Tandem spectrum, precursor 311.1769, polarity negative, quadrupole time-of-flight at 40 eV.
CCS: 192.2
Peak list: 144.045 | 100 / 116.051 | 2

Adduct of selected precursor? [M-H]-. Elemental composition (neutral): C19H24N2O2. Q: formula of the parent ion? C19H23N2O2-. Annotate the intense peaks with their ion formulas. 144.045 C9H6NO-. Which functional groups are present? amide, benzene ring, pyridine. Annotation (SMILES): O=C(NCCCC1CCCCC1)c1cc2ccccc2c(=O)[nH]1.
